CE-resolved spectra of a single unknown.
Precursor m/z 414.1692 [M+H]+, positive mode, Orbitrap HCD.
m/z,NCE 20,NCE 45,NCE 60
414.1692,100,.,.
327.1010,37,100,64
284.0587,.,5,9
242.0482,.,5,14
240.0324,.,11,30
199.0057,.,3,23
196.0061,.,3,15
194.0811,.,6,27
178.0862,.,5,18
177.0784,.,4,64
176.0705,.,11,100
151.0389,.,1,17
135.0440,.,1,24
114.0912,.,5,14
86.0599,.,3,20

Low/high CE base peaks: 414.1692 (C18H28N3O6S+) / 176.0705 (C10H10NO2+).
{"fragments": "327.1010 C14H19N2O5S+, 242.0482 C10H12NO4S+, 240.0324 C10H10NO4S+, 199.0057 C8H7O4S+, 196.0061 C8H6NO3S+, 178.0862 C10H12NO2+, 177.0784 C10H11NO2+, 176.0705 C10H10NO2+", "formula": "C18H27N3O6S", "smiles": "COc1ccc(S(=O)(=O)N2CCOCC2)cc1C(=O)NCCN1CCOCC1"}
